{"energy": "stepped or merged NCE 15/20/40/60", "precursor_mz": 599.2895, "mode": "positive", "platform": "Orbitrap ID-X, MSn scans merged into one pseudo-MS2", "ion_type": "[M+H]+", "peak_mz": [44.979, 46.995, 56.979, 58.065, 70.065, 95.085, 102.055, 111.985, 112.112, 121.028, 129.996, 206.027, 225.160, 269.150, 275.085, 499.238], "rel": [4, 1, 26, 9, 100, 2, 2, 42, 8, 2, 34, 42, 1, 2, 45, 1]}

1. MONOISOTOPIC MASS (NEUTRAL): 598.2825
2. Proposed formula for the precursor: C31H43N4O6S+
3. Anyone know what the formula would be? C31H42N4O6S
4. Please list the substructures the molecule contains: amide, ketone, phenol, carbamate, benzene ring, pyrrolidine, thiazole
5. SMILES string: CC(C(=O)NC(C(=O)N1CCCC1c1nc(C(=O)c2cccc(O)c2)cs1)C1CCCCC1)N(C)C(=O)OC(C)(C)C
6. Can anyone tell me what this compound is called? cIAP1 ligand 1
